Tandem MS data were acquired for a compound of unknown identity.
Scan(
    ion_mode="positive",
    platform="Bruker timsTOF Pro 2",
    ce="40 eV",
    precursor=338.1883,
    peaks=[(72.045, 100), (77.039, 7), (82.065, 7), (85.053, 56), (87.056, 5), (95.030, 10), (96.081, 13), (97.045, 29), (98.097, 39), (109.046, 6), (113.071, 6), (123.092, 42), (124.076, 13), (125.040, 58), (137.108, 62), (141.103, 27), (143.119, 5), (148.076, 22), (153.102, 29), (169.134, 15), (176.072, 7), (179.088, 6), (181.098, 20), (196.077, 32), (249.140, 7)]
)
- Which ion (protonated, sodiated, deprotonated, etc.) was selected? [M+H]+
- Identify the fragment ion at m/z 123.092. C7H11N2+
- Fragment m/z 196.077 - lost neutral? C7H14N2O
- Best-fit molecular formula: C17H24FN3O3
- What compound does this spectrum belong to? 4-[2-(2-fluorophenoxy)acetyl]-N,N,3,3-tetramethylpiperazine-1-carboxamide
- Tentative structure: CN(C)C(=O)N1CCN(C(=O)COc2ccccc2F)C(C)(C)C1
